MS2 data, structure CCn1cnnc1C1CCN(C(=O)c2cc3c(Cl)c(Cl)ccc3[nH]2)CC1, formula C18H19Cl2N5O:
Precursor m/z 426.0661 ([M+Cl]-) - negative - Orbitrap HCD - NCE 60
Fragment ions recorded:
strong (>30%): 183.972
medium (5-30%): 41.998 147.996 151.098 182.964 226.977 289.097 320.036 362.058 390.089
